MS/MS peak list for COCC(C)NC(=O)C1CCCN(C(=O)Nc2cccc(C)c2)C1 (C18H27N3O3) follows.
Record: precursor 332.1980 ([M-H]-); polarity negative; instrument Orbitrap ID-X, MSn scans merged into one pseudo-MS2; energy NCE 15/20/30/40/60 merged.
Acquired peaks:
strong (>30%): 199.1450 [C10H19N2O2-] 167.1189 [C9H15N2O-]
medium (5-30%): 332.1980 [C18H26N3O3-] 138.0923 [C8H12NO-]
weak (<5%): 98.0611 [C5H8NO-] 137.1083 [C8H13N2-] 149.1083 [C9H13N2-] 58.0296 [C2H4NO-]
